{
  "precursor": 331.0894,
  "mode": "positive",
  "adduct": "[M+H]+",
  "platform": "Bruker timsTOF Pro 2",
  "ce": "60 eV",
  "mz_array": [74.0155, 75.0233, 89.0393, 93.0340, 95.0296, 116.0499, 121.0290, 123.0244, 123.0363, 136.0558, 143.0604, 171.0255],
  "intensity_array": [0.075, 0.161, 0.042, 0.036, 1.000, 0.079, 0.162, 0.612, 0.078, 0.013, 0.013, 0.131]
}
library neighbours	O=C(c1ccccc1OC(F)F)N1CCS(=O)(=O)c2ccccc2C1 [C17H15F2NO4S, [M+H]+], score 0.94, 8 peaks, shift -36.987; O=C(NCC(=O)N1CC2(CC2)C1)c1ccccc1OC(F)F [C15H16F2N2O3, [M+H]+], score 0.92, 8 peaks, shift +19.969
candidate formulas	C17H12F2N2O3 (+1.6 ppm), C13H11FN8S (+3.0 ppm), C14H19ClN2O3S (+4.9 ppm); 82 CHNOPSFCl formulas within 10 ppm
formula	C17H12F2N2O3
fragments	171.0255 C8H5F2O2+, 123.0244 C7H4FO+, 121.0290 C7H5O2+, 116.0499 C8H6N+, 95.0296 C6H4F+, 93.0340 C6H5O+, 75.0233 C6H3+, 74.0155 C6H2+
smiles	c1(-c2cnco2)ccc(NC(=O)c2ccccc2OC(F)F)cc1
